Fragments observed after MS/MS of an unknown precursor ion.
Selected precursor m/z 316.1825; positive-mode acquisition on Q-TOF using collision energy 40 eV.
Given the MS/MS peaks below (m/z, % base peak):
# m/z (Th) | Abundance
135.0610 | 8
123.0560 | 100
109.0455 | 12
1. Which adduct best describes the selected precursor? [M+H]+
2. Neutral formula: C18H22FN3O
3. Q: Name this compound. 3-ethyl-5-{2-[(3-fluorophenyl)methyl]-2-methylpyrrolidine-1-carbonyl}-1H-pyrazole
4. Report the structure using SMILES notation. CCc1cc(C(=O)N2CCCC2(C)Cc2cccc(F)c2)[nH]n1
